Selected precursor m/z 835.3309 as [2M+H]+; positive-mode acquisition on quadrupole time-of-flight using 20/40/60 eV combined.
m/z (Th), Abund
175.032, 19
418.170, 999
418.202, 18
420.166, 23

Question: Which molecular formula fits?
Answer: C23H23N5OS
